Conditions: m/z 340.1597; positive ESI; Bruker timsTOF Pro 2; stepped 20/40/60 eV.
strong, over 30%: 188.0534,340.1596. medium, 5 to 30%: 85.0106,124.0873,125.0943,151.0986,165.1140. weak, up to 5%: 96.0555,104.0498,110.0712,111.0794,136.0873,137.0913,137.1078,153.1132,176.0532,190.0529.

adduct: [M+H]+
neutral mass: 339.1518
precursor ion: C18H22N5S+
fragments: 188.0534 C11H10NS+, 165.1140 C8H13N4+, 151.0986 C7H11N4+, 125.0943 C6H11N3+, 124.0873 C6H10N3+
formula: C18H21N5S
name: 5-({3-ethyl-5H,6H,7H,8H-[1,2,4]triazolo[4,3-a]pyrazin-7-yl}methyl)-4-methyl-2-phenyl-1,3-thiazole
smiles: CCc1nnc2n1CCN(Cc1sc(-c3ccccc3)nc1C)C2
